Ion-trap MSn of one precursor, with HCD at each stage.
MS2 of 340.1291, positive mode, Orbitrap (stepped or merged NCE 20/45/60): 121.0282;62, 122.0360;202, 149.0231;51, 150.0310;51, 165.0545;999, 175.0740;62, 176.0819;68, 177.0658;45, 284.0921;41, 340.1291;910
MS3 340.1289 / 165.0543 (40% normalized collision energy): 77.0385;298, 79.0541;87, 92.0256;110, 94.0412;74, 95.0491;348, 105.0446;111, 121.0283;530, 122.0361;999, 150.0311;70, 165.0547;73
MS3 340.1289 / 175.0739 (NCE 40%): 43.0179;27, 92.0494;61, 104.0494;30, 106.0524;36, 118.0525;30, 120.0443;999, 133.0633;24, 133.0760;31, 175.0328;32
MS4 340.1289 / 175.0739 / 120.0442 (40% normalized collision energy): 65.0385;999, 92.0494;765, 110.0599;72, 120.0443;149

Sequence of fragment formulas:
C18H18N3O4+, minus C9H9N3O gives C9H9O3+
C18H18N3O4+, minus C9H9O3 gives C9H9N3O+, minus C2H3N2 gives C7H6NO+
Q: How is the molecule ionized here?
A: [M+H]+
Q: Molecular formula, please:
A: C18H17N3O4
Q: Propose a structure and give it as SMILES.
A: COc1cccc(C(=O)Nc2ccc(-c3nnc(C)o3)cc2)c1OC
